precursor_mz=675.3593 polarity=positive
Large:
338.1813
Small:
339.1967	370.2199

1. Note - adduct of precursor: [2M+H]+
2. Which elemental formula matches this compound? C15H23N5O4
3. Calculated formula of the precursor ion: C30H47N10O8+
4. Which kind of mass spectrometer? Bruker timsTOF Pro 2
5. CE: 20 eV
